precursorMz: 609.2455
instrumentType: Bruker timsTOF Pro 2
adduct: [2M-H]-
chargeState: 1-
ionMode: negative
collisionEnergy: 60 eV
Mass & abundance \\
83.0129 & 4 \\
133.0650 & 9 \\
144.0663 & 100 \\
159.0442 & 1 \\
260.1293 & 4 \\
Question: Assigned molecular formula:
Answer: C16H19NO5
Question: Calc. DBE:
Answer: 8
Question: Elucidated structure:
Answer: C1CC(C(=O)N2CCOCC2CC(=O)O)c2ccccc2O1
